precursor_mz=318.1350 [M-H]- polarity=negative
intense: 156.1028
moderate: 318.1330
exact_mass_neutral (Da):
319.1420
Which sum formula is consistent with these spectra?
C17H21NO5
Main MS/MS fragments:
156.1028 C8H14NO2-
Does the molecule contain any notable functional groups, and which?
carboxylic acid; amide; benzene ring; piperidine
In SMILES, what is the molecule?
O=C(O)CCC1CCCCN1C(=O)Cc1ccc2c(c1)OCO2
Which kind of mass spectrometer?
Bruker timsTOF Pro 2
Collision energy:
20 eV
Collision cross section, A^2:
186.6
